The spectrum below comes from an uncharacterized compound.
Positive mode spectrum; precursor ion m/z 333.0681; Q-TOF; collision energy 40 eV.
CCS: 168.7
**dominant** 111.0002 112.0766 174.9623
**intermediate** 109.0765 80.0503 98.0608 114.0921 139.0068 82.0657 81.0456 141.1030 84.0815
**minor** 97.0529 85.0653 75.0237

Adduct [M+H]+ -> M = 333.0681 - 1.0073 = 332.0608 Da
104 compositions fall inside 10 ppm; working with C13H17ClN2O4S (+3.2 ppm; RDBE 6).
With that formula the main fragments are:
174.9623 C6H4ClO2S+, loss of C7H14N2O2
114.0921 C6H12NO+, loss of C7H6ClNO3S
112.0766 C6H10NO+, loss of C7H8ClNO3S
111.0002 C6H4Cl+, loss of C7H14N2O4S
109.0765 C6H9N2+, loss of C7H9ClO4S
98.0608 C5H8NO+, loss of C8H10ClNO3S
80.0503 C5H6N+, loss of C8H12ClNO4S
Fragments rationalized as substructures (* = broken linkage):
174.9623 *S(=O)(=O)c1ccc(Cl)cc1
114.0921 *N1CCCC1(*)COC
112.0766 *N1CCCC1(*)COC
111.0002 *c1ccc(Cl)cc1
Spectrum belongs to 1-(4-chlorobenzenesulfonyl)-2-(methoxymethyl)pyrrolidine-2-carboxamide (C13H17ClN2O4S); structure given as COCC1(C(N)=O)CCCN1S(=O)(=O)c1ccc(Cl)cc1.
